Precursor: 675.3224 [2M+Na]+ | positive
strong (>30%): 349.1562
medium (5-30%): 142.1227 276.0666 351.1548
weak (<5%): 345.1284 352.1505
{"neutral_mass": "326.1664", "formula": "C16H26N2O3S", "fragments": "276.0666 C12H15NNaO3S+, 142.1227 C8H16NO+", "smiles": "C(=O)(CCCNS(=O)(=O)c1ccc(C)cc1C)N(CC)CC", "name": "4-(2,4-dimethylbenzenesulfonamido)-N,N-diethylbutanamide", "instrument": "Bruker timsTOF Pro 2", "collision_energy": "60 eV", "ccs": "257.6"}
